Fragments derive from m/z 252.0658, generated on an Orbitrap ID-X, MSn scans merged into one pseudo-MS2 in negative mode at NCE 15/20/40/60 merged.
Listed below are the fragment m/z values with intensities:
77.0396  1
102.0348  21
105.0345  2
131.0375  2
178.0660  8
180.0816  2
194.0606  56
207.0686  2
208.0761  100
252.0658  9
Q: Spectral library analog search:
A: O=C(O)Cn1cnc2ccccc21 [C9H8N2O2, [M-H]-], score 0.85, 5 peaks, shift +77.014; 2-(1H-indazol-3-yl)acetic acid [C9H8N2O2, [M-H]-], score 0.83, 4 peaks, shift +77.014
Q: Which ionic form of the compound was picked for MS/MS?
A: [M-H]-
Q: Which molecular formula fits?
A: C15H11NO3
Q: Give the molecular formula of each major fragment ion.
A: 208.0761 C14H10NO-; 194.0606 C13H8NO-; 178.0660 C13H8N-
Q: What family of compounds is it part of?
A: Benzoquinolines
Q: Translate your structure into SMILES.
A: O=C(O)Cn1c2ccccc2c(=O)c2ccccc21
Q: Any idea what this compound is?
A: Cridanimod
